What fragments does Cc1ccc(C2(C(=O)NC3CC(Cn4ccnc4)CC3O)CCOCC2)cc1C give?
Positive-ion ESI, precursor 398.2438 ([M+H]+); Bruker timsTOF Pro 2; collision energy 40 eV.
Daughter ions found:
strong (>30%): 189.1277 [C13H17O+] 159.1173 [C12H15+] 145.1015 [C11H13+] 119.0860 [C9H11+]
medium (5-30%): 398.2448 [C23H32N3O3+] 330.2072 [C20H28NO3+] 171.1174 [C13H15+] 161.0965 [C11H13O+] 133.1016 [C10H13+] 131.0860 [C10H11+] 96.0813 [C6H10N+] 83.0497 [C5H7O+]
